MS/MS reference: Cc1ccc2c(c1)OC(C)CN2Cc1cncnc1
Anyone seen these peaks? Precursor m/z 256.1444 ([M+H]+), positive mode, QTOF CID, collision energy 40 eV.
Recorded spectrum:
(256.1448 9%)[C15H18N3O+] (239.1185 36%)[C15H15N2O+] (229.1343 29%) (227.1185 21%)[C14H15N2O+] (213.1154 100%)
(212.1074 6%) (200.1072 7%) (174.0900 6%)[C11H12NO+] (173.0841 7%) (172.0756 7%)
(155.0728 7%) (144.0806 8%)[C10H10N+] (143.0735 10%)[C10H9N+] (134.0604 18%)[C8H8NO+]
